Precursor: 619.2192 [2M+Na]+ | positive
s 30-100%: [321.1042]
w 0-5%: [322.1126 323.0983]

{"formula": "C17H18N2OS", "rdbe": "10", "instrument": "Bruker timsTOF Pro 2", "collision_energy": "40 eV", "ccs": "251.6"}
